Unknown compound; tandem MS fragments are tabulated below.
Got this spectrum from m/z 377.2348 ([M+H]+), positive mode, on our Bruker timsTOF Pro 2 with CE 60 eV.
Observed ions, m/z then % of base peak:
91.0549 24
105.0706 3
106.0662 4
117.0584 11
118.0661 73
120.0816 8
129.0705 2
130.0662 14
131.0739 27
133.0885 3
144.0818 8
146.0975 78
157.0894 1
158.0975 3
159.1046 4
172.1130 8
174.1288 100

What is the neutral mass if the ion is [M+H]+? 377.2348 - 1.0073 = 376.2275 Da.
Mass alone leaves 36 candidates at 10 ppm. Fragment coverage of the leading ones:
C20H29FN4O2 +0.2 ppm, 98%
C21H33N2O2P -1.2 ppm, 98%
C23H28N4O +3.2 ppm, 98%
C16H25FN10 +7.3 ppm, 98%
Both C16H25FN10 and C23H28N4O rationalize the MS/MS pattern to the same extent, and the correct formula is C23H28N4O (+3.2 ppm, RDBE 12).
Consistent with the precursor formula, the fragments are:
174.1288 C12H16N+, loss of C11H13N3O
146.0975 C10H12N+, loss of C13H17N3O
144.0818 C10H10N+, loss of C13H19N3O
131.0739 C9H9N+, loss of C14H20N3O
130.0662 C9H8N+, loss of C14H21N3O
120.0816 C8H10N+, loss of C15H19N3O
118.0661 C8H8N+, loss of C15H21N3O
117.0584 C8H7N+, loss of C15H22N3O
91.0549 C7H7+, loss of C16H22N4O; benzyl/tropylium
Pretty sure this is N-(3-cyanophenyl)-2-[methyl({[2-(piperidin-1-yl)phenyl]methyl})amino]propanamide, C23H28N4O, SMILES CC(C(=O)Nc1cccc(C#N)c1)N(C)Cc1ccccc1N1CCCCC1.
